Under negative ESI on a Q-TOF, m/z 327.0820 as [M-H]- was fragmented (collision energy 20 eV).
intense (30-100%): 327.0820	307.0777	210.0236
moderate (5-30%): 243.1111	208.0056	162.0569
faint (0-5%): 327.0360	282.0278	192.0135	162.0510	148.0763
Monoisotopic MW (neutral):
328.0893
Formula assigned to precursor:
C14H16FN2O4S-
Major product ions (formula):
307.0777 C14H15N2O4S-; 282.0278 C12H9FNO4S-; 148.0763 C9H10NO-
Which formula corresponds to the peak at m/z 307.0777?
C14H15N2O4S-
Loss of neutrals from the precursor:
FH (hydrogen fluoride) to 307.0777
Assigned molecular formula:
C14H17FN2O4S
In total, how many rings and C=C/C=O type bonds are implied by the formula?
7
Substructure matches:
lactam, alcohol, sulfonamide, benzene ring, pyrrolidine
Write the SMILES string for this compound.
O=C1NCCc2ccc(S(=O)(=O)N3CC(F)CC3CO)cc21
